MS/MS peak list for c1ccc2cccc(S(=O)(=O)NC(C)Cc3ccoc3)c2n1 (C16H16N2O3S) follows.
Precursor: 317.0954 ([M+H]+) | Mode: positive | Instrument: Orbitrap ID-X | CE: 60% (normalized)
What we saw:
43.0177 25
53.0384 99 C4H5+
79.0539 261 C6H7+
81.0332 999 C5H5O+
81.0696 427 C6H9+
109.0645 101 C7H9O+
128.0492 807 C9H6N+
146.0597 306
192.0112 156 C9H6NO2S+
210.0218 39
